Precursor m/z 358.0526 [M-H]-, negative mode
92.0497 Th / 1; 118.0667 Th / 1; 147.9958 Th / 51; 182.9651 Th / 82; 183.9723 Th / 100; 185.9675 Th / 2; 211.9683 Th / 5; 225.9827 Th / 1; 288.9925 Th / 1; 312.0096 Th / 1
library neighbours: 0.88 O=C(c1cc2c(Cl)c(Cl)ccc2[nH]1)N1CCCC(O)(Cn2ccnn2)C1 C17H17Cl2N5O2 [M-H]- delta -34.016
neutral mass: 359.0592
formula: C18H15Cl2N3O
fragments: 211.9683 C9H4Cl2NO-; 183.9723 C8H4Cl2N-; 182.9651 C8H3Cl2N-; 147.9958 C8H3ClN-
rdbe: 12
smiles: O=C(c1cc2c(Cl)c(Cl)ccc2[nH]1)N1CCCC1c1ccncc1
name: 4,5-dichloro-2-[2-(pyridin-4-yl)pyrrolidine-1-carbonyl]-1H-indole
instrument: Bruker timsTOF Pro 2
collision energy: 60 eV
ccs: 184.2
